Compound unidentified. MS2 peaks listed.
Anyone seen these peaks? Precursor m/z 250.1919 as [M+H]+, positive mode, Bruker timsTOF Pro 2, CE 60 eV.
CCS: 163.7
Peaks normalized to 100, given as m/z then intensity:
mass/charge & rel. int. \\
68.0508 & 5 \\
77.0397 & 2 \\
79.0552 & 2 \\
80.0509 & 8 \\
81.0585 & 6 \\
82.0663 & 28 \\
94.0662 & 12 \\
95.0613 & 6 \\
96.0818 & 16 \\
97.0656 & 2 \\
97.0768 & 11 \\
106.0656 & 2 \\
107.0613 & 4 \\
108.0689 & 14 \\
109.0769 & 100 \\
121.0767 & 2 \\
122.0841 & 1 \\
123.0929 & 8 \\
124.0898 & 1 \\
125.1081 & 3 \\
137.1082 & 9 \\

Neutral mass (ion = [M+H]+): 250.1919 - 1.0073 = 249.1846 Da.
Candidate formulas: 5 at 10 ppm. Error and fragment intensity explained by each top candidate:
C14H23N3O +2.1 ppm, 100%
C11H24FN3O2 -2.5 ppm, 4%
C12H28NO2P -4.6 ppm, 1%
C13H28ClNO -5.3 ppm, 0%
C7H20FN9 +8.2 ppm, 38%
A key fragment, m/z 97.0656, matches C6H9O+ derived from C14H23N3O and has no counterpart in C7H20FN9.
Formula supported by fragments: C14H23N3O, +2.1 ppm, RDBE 5.
Breaking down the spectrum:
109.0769 C6H9N2+, loss of C8H15NO
108.0689 C6H8N2+, loss of C8H16NO
96.0818 C6H10N+, loss of C8H14N2O
94.0662 C6H8N+, loss of C8H16N2O
82.0663 C5H8N+, loss of C9H16N2O
The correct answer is (1S)-N-[(1-ethyl-3,5-dimethyl-1H-pyrazol-4-yl)methyl]-2,2-dimethylcyclopropane-1-carboxamide, C14H23N3O, SMILES CCn1nc(C)c(CNC(=O)C2CC2(C)C)c1C.
